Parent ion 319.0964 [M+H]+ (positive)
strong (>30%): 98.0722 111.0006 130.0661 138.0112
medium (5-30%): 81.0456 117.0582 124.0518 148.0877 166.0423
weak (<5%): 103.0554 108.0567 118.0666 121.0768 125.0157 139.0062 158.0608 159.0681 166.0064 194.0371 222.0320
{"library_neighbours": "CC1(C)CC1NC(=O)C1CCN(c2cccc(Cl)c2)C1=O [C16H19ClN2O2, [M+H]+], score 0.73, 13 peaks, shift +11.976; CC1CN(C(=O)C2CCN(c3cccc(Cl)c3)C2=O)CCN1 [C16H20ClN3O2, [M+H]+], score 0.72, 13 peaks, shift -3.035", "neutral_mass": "318.0884", "formula": "C15H15ClN4O2", "smiles": "Cc1cc(NC(=O)C2CCN(c3ccc(Cl)cc3)C2=O)[nH]n1", "instrument": "Bruker timsTOF Pro 2", "collision_energy": "60 eV", "ccs": "180.1"}
